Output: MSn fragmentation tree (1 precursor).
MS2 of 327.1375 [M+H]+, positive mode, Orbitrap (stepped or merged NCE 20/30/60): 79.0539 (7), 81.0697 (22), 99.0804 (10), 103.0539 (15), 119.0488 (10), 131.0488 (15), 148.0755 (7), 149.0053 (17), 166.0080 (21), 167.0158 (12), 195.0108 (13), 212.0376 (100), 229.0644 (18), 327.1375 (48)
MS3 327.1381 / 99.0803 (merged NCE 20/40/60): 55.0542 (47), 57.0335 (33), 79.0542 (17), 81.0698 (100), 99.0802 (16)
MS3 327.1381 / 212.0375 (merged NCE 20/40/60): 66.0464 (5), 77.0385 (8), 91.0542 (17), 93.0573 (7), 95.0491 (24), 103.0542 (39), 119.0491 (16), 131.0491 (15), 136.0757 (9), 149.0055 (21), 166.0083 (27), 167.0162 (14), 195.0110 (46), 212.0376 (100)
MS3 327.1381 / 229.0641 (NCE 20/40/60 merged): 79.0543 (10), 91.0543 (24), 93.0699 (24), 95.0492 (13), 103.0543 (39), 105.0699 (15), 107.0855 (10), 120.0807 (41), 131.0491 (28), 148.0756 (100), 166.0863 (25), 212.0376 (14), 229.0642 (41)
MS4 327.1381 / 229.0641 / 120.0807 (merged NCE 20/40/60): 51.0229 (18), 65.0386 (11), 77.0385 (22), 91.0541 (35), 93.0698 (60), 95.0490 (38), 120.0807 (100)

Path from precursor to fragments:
C15H23N2O4S+, minus C9H12N2O3S gives C6H11O+
C15H23N2O4S+, minus C6H13NO gives C9H10NO3S+
C15H23N2O4S+, minus C6H10O gives C9H13N2O3S+, minus CH3NO3S gives C8H10N+
1. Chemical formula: C15H22N2O4S
2. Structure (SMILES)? Cc1cc(C(=O)NC2CCCOCC2)cc(S(N)(=O)=O)c1C
